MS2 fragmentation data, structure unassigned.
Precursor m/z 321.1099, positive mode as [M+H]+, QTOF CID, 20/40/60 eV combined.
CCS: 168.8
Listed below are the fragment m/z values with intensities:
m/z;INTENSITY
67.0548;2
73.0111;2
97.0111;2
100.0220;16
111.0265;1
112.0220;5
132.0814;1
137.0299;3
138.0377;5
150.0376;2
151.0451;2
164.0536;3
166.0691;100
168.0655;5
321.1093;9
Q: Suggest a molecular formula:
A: C16H20N2OS2
Q: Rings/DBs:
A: 8
Q: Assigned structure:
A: N(C(=O)CCc1ccsc1)C1(c2nc(C)cs2)CCCC1
